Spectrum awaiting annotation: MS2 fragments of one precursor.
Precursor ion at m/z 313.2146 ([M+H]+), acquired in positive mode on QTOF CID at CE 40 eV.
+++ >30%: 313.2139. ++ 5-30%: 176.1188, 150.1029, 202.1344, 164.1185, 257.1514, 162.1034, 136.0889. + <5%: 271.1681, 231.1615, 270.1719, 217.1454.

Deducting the [M+H]+ adduct from the precursor gives 313.2146 - 1.0073 = 312.2073 Da.
10 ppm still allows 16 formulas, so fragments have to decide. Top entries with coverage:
C14H25FN6O -0.2 ppm, 68%
C16H29ClN4 -2.4 ppm, 34%
C17H24N6 +3.5 ppm, 95%
C13H29FN2O5 +4.1 ppm, 15%
C14H28N6S -7.3 ppm, 58%
Fragment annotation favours C17H24N6, with a +3.5 ppm error and RDBE of 9.
MS2 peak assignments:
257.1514 C13H17N6+, loss of C4H8
202.1344 C12H16N3+, loss of C5H9N3
176.1188 C10H14N3+, loss of C7H11N3
164.1185 C9H14N3+, loss of C8H11N3
150.1029 C8H12N3+, loss of C9H13N3
Explained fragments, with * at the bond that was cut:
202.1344 *C1CCN(c2ccnc(C(C)C)n2)CC1
The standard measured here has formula C17H24N6 and structure CC(C)c1nccc(N2CCC(c3nncn3C3CC3)CC2)n1.
